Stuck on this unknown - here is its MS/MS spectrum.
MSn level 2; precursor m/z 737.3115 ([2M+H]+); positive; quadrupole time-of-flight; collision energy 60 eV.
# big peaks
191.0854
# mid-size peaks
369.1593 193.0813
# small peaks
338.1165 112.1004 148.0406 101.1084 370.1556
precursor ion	C32H49N8O8S2+
fragments	369.1593 C16H25N4O4S+
formula	C16H24N4O4S
rdbe	7
groups	amide, tertiary amine, sulfonamide, benzene ring
smiles	O=C(NC)c1cccc(NC(=O)CN2CCCN(S(C)(=O)=O)CC2)c1
name	3-[2-(4-methanesulfonyl-1,4-diazepan-1-yl)acetamido]-N-methylbenzamide
